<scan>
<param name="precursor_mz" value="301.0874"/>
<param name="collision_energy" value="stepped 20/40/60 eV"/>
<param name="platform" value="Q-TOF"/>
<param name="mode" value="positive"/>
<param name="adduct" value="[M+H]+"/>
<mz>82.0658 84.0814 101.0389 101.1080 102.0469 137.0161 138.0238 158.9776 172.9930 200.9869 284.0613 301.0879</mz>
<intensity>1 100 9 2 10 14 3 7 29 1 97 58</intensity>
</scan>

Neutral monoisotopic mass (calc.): 300.0796. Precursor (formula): C14H19Cl2N2O+. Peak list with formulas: 284.0613 C14H16Cl2NO+, 172.9930 C8H7Cl2+, 84.0814 C5H10N+. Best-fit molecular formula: C14H18Cl2N2O. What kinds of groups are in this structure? amide, primary amine, benzene ring, piperidine, aryl chloride. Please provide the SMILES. NC1CCCN(C(=O)CCc2cccc(Cl)c2Cl)C1. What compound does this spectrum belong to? 1-(3-aminopiperidin-1-yl)-3-(2,3-dichlorophenyl)propan-1-one.
